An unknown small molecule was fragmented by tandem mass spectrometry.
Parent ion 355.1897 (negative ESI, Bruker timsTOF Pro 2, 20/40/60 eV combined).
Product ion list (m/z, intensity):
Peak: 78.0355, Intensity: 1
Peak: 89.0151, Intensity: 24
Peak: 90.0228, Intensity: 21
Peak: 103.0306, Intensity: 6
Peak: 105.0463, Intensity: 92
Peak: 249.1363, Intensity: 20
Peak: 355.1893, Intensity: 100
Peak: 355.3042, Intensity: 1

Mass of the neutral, [M-H]- basis: 355.1897 + 1.0073 = 356.1970 Da
Formula: C18H24N6O2, +2.5 ppm, RDBE 10 (one of 47 candidates at 10 ppm).
Subformula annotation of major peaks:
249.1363 C12H17N4O2-, loss of C6H6N2
105.0463 C6H5N2-, loss of C12H18N4O2
103.0306 C6H3N2-, loss of C12H20N4O2
90.0228 C5H2N2-, loss of C13H21N4O2
89.0151 C5HN2-, loss of C13H22N4O2
Substructure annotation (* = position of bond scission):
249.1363 *C(=O)NC1CCCCC1Cc1nn(C)c(=O)n1C
105.0463 *c1ccc(C#N)n1C
103.0306 *c1ccc(C#N)n1C
90.0228 *c1ccc(C#N)n1*
Everything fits Cn1c(C#N)ccc1C(=O)NC1CCCCC1Cc1nn(C)c(=O)n1C, a C18H24N6O2 molecule.
